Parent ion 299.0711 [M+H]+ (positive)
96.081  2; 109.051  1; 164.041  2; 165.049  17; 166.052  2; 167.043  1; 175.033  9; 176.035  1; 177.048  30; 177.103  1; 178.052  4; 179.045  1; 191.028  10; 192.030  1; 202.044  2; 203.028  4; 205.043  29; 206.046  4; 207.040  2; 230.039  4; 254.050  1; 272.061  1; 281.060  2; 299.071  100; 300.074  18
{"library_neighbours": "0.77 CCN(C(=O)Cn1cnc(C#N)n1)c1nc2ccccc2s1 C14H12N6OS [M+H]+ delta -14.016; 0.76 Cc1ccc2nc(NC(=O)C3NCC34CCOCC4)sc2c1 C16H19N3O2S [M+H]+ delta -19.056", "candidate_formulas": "C15H13F3OS (-0.3 ppm), C13H10N6OS (+0.5 ppm), C9H15FN2O6S (+1.1 ppm), C7H15ClF4N4S (-1.3 ppm), C8H5F3N10 (-4.2 ppm); 60 CHNOPSFCl formulas within 10 ppm", "formula": "C13H10N6OS", "fragments": "205.043 C10H9N2OS+; 203.028 C10H7N2OS+; 191.028 C9H7N2OS+; 177.048 C9H9N2S+; 175.033 C9H7N2S+; 165.049 C8H9N2S+", "rdbe": "12", "smiles": "Cc1ccc2nc(NC(=O)Cn3cnc(C#N)n3)sc2c1", "instrument": "Bruker timsTOF Pro 2", "collision_energy": "20 eV", "ccs": "171.8"}
